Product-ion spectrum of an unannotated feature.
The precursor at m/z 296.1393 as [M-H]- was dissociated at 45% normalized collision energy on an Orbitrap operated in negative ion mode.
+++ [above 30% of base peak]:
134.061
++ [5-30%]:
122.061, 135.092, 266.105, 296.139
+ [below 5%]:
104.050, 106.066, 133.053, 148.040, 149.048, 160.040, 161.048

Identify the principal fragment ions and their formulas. 266.105 C16H14N2O2-; 135.092 C8H11N2-; 134.061 C8H8NO-; 122.061 C7H8NO-; 106.066 C7H8N-
How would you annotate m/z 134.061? C8H8NO-
Molecular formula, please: C17H19N3O2
Structure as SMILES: CNCc1ccc(NC(=O)c2c[nH]c3c2C(=O)CCC3)cc1
